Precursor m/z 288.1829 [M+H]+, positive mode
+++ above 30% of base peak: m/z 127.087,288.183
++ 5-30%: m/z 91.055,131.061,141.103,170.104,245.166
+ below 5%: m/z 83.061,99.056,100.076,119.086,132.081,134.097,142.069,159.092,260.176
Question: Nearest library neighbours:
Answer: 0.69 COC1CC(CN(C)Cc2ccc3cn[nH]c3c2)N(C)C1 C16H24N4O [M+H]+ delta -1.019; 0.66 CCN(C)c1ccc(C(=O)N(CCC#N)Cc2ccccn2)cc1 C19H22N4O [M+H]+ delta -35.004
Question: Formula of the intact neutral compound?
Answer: C15H21N5O
Question: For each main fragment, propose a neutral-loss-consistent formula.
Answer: 170.104 C6H12N5O+, 119.086 C9H11+, 91.055 C7H7+
Question: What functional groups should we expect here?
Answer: benzene ring
Question: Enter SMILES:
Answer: c1ccc(CCCn2nnnc2N2CCCOCC2)cc1
Question: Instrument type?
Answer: Bruker timsTOF Pro 2
Question: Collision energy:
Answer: 20 eV
Question: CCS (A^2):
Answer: 163.8
